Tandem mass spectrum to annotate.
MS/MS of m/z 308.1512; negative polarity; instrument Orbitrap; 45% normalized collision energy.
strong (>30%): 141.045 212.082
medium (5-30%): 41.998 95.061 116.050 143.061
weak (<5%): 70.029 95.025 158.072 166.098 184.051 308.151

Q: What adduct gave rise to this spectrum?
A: [M-H]-
Q: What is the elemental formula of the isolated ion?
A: C17H18N5O-
Q: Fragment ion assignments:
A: 212.082 C12H10N3O-; 143.061 C9H7N2-; 141.045 C9H5N2-; 95.061 C5H7N2-; 41.998 CNO-
Q: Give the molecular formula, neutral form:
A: C17H19N5O
Q: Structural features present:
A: amide; benzene ring; indole; pyrazole
Q: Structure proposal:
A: Cc1cc(C)n(CCC(=O)NN=Cc2c[nH]c3ccccc23)n1
